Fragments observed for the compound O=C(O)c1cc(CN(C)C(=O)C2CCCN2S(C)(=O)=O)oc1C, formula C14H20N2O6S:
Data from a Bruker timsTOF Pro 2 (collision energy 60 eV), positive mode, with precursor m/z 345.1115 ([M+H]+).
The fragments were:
- S >30%: 121.0291 [C7H5O2+]
- M 5-30%: 139.0399 [C7H7O3+], 93.0342 [C6H5O+], 79.0191 [C5H3O+]
- W <5%: 148.0420 [C5H10NO2S+]
CCS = 175.6
